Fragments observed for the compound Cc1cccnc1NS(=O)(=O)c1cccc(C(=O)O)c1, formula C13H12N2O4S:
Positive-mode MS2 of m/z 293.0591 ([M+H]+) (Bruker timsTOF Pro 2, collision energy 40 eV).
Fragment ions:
80.050  13 C5H6N+ / 81.058  10 / 91.042  6 C6H5N+ / 107.061  8 C6H7N2+ / 108.068  100 C6H8N2+ / 183.092  4
CCS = 161.9
